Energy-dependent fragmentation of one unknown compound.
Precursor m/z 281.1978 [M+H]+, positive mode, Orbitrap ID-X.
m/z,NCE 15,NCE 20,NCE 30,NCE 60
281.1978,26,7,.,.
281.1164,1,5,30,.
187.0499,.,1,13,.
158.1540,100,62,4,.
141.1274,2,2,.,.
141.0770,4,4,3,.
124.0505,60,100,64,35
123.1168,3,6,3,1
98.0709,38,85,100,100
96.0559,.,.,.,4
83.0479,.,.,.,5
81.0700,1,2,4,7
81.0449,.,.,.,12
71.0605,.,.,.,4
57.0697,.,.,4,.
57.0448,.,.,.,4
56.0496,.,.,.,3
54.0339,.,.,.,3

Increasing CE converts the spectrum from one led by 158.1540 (C9H20NO+) to one led by 98.0709 (C4H8N3+).
- Which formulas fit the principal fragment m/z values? 158.1540 C9H20NO+, 124.0505 C5H6N3O+, 98.0709 C4H8N3+, 81.0449 C4H5N2+
- Predicted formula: C14H24N4O2
- Elucidated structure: Cn1nccc1NC(=O)NC(C)(CO)C1CCCCC1
- What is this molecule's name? 1-(2-cyclohexyl-1-hydroxypropan-2-yl)-3-(1-methyl-1H-pyrazol-5-yl)urea
